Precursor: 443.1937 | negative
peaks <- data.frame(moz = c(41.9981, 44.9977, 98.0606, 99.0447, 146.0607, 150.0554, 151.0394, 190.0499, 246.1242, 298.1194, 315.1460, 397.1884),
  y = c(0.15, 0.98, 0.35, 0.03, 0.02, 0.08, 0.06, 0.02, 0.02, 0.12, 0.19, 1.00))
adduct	[M+HCOO]-
candidate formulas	C21H26N4O4 (+0.2 ppm), C19H28F2N4OS (+0.8 ppm), C18H30ClF3N2O2 (+1.8 ppm), C16H27ClN8O2 (+2.4 ppm), C16H35ClN4OS2 (+3.6 ppm); 44 CHNOPSFCl formulas within 5 ppm
formula	C21H26N4O4
precursor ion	C22H27N4O6-
neutral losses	CH2O2 (formic acid from the adduct) to 397.1884
diagnostic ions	41.9981 = cyanate
smiles	COc1cccc(C(=O)NCC(=O)N2CCCCC2c2nnc(C3CCC3)o2)c1
instrument	Orbitrap ID-X
collision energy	merged NCE 15/20/60
